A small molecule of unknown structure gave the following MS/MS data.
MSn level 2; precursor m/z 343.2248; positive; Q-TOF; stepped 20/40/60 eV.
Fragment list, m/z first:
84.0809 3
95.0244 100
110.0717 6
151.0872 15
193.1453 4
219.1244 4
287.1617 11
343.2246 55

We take [M+H]+, so the intact neutral weighs 343.2248 - 1.0073 = 342.2175 Da.
Elemental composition C18H26N6O (+2.1 ppm, RDBE 9), picked from 26 formulas within 10 ppm.
Breaking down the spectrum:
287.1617 C14H19N6O+, loss of butene (C4H8)
219.1244 C11H15N4O+, loss of C7H12N2
193.1453 C10H17N4+, loss of C8H10N2O
151.0872 C8H11N2O+, loss of C10H16N4
110.0717 C5H8N3+, loss of C13H19N3O
95.0244 C4H3N2O+, loss of C14H24N4
Structural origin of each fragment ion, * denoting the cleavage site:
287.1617 *n1cc(C(=O)N2CCC(Nc3ccc(C)nn3)CC2)cn1
219.1244 *C(=O)N1CCC(Nc2ccc(C)nn2)CC1
193.1453 *N1CCC(Nc2ccc(C)nn2)CC1
151.0872 *C(=O)c1cnn(C(C)(C)C)c1
With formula C18H26N6O, the structure that explains the spectrum is Cc1ccc(NC2CCN(C(=O)c3cnn(C(C)(C)C)c3)CC2)nn1.
